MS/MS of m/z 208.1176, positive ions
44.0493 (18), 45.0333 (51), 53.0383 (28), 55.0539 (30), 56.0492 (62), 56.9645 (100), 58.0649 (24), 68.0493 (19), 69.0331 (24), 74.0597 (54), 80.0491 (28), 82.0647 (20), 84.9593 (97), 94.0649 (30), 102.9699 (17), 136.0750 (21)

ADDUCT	[M+H]+
FORMULA	C8H17NO5
PRECURSOR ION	C8H18NO5+
FRAGMENTS	74.0597 C3H8NO+, 56.0492 C3H6N+, 45.0333 C2H5O+
RDBE	1
INSTRUMENT	Orbitrap ID-X
COLLISION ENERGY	NCE 60
